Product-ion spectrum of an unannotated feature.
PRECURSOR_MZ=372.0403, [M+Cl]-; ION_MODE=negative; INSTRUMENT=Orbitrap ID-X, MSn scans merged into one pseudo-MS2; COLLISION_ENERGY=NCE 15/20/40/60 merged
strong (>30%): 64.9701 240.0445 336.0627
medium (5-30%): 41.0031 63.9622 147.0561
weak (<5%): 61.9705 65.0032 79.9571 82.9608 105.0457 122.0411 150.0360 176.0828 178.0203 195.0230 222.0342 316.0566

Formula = C12H14F3N3O3S
Smiles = Cn1nccc1-c1ccc(CNS(=O)(=O)CCC(F)(F)F)o1
